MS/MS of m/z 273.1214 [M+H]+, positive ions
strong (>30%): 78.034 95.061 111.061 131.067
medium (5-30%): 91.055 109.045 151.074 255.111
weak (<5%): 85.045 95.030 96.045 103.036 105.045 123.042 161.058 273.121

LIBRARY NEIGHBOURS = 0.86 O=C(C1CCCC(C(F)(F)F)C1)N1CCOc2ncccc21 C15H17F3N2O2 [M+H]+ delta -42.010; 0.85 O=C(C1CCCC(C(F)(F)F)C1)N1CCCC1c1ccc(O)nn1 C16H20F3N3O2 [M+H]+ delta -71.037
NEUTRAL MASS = 272.1136
CANDIDATE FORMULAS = C13H15F3N2O (+1.7 ppm), C10H16F4N2O2 (-2.5 ppm), C9H17N6O2P (-3.4 ppm), C10H16N4O5 (+7.5 ppm); 25 CHNOPSFCl formulas within 10 ppm
FORMULA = C13H15F3N2O
SMILES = O=C(Nc1ccccn1)C1CCCC(C(F)(F)F)C1
INSTRUMENT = Bruker timsTOF Pro 2
COLLISION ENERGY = 40 eV
CCS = 160.6
